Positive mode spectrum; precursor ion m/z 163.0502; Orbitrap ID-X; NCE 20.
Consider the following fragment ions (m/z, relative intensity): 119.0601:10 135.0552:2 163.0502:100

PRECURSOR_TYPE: [M+H]+. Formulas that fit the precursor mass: C8H6N2O2 (0.0 ppm). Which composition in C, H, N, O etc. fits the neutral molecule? C8H6N2O2. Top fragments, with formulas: 119.0601 C7H7N2+. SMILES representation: O=C(O)c1cnc2[nH]ccc2c1.
